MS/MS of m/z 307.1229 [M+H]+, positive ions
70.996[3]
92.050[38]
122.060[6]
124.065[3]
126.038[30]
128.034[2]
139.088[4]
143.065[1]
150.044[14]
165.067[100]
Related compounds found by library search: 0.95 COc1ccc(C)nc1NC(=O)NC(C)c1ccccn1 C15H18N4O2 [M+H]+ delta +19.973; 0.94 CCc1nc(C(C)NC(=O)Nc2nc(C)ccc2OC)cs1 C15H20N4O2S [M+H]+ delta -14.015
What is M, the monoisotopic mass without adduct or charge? 306.1150
Formula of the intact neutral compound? C14H18N4O2S
Main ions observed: 165.067 C8H9N2O2+, 126.038 C6H8NS+, 92.050 C6H6N+
Structure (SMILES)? CCc1nc(CNC(=O)Nc2nc(C)ccc2OC)cs1
Identify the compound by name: 3-[(2-ethyl-1,3-thiazol-4-yl)methyl]-1-(3-methoxy-6-methylpyridin-2-yl)urea
Which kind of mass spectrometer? Bruker timsTOF Pro 2
Which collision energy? 40 eV
Collision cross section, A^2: 168.7
